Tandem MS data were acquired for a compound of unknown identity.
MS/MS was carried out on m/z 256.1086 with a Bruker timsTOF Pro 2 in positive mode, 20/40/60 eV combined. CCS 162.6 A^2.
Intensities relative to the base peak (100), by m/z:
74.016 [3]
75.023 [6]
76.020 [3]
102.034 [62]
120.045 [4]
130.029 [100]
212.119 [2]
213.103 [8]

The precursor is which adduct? [M+H-NH3]+. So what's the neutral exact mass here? 272.1273. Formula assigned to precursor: C14H14N3O2+. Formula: C14H16N4O2. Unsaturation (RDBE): 9. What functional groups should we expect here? amide, primary amine, benzene ring, pyrrolidine. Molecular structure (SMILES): NCC1CCCN1C(=O)c1ccc(-c2ncon2)cc1.
